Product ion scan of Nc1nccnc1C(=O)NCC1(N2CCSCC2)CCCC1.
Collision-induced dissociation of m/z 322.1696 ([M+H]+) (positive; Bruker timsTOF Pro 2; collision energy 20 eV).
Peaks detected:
tall (above 30% of base peak)	104.054 [C4H10NS+],139.062 [C5H7N4O+],219.125 [C11H15N4O+],322.170 [C15H24N5OS+]
medium (5-30%)	81.071 [C6H9+],122.036 [C5H4N3O+]
Collision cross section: 174.1
